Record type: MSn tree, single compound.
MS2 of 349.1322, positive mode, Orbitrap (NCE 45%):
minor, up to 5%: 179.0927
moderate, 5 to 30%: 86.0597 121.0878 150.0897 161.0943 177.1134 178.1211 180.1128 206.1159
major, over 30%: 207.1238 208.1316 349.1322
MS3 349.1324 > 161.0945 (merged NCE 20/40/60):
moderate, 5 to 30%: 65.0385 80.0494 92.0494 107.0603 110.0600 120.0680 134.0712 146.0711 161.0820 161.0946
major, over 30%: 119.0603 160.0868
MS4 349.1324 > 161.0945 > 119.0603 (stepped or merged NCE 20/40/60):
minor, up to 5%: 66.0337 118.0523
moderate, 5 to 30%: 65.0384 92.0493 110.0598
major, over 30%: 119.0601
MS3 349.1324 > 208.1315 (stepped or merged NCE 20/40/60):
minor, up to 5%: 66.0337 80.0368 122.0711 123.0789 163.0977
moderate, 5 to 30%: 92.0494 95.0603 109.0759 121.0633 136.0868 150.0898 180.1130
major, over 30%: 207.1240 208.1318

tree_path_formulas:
C16H21N4O3S+ -(C7H10NO3S)-> C9H11N3+ -(C2H4N)-> C7H7N2+
C16H21N4O3S+ -(C6H5O2S)-> C10H16N4O+
1. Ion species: [M+H]+
2. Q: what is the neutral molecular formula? C16H20N4O3S
3. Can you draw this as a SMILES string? Cc1cc(N2CCOCC2)nc(CNS(=O)(=O)c2ccccc2)n1
